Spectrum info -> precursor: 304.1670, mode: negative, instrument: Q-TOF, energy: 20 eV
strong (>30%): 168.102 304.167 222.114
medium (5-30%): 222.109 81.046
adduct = [M-H]-
candidate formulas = C16H23N3O3 (+1.1 ppm), C10H24N7O2P (+4.5 ppm), C14H22F3N3O (+9.1 ppm), C13H27N3O3S (-9.9 ppm); 16 CHNOPSFCl formulas within 10 ppm
formula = C16H23N3O3
smiles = Cc1cnn(CCC(=O)N2C(C(=O)O)CC3CCCCC32)c1
